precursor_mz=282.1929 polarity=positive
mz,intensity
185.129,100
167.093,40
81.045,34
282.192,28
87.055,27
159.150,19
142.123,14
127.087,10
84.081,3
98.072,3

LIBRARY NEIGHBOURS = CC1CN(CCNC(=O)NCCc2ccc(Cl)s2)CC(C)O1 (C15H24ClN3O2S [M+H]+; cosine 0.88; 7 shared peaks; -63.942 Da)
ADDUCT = [M+H]+
FORMULA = C13H23N5O2
SMILES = CC1CN(CCNC(=O)NCc2cc[nH]n2)CC(C)O1
INSTRUMENT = Bruker timsTOF Pro 2
COLLISION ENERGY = stepped 20/40/60 eV
CCS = 167.3
